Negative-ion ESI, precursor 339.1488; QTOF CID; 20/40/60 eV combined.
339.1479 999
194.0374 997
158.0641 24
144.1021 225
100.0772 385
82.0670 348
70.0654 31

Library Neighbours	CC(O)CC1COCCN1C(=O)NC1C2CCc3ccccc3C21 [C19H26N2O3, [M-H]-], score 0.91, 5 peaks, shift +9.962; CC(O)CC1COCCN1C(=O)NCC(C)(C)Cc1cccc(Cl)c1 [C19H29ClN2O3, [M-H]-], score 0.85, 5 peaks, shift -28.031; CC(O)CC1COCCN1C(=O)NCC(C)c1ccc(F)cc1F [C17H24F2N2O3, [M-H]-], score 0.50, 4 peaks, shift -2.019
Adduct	[M-H]-
Formula	C17H25ClN2O3
Fragments	194.0374 C10H9ClNO-, 144.1021 C7H14NO2-, 100.0772 C5H10NO-, 82.0670 C5H8N-, 70.0654 C4H8N-
Smiles	CCC(NC(=O)N1CCOCC1CC(C)O)c1cccc(Cl)c1
